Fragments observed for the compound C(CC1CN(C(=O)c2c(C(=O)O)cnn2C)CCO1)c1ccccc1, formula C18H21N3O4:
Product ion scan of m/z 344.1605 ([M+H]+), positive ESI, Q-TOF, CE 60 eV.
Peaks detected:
Large (30-100%) | 137.036 [C6H5N2O2+] 132.057 [C7H6N3+] 109.040 [C5H5N2O+] 91.055 [C7H7+]
Medium (5-30%) | 193.078 192.078 [C9H10N3O2+] 176.083 [C9H10N3O+] 148.054 136.050 [C6H6N3O+] 134.037 [C6H4N3O+] 131.085 [C10H11+] 120.057 [C6H6N3+] 105.068 105.043 104.050 103.054 [C8H7+] 98.061 [C5H8NO+] 82.029 [C4H4NO+] 81.045 [C4H5N2+]
Ion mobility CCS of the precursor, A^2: 174.8
